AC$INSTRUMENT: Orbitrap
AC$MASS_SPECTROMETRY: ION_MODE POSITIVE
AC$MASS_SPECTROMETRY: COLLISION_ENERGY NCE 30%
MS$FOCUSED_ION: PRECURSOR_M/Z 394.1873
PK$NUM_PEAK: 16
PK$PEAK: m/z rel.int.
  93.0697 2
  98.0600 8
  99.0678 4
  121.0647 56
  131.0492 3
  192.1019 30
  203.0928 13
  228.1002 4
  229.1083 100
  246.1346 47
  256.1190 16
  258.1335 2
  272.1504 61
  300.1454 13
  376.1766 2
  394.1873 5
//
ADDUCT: [M+H]+
CANDIDATE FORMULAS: C21H23N5O3 (-0.2 ppm), C15H28ClF4N3O2 (-1.5 ppm), C20H27NO7 (+3.2 ppm), C16H31F4NOS2 (+4.3 ppm); 40 CHNOPSFCl formulas within 5 ppm
FORMULA: C21H23N5O3
PRECURSOR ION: C21H24N5O3+
FRAGMENTS: 272.1504 C14H18N5O+; 229.1083 C12H13N4O+; 121.0647 C8H9O+
SMILES: CC(Oc1ccccc1)C(=O)NCCn1nc(-c2cccnc2)n(C2CC2)c1=O
